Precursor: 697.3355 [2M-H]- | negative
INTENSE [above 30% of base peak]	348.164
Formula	C19H27NO3S
Rdbe	7
Instrument	Bruker timsTOF Pro 2
Collision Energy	40 eV
Ccs	265.0
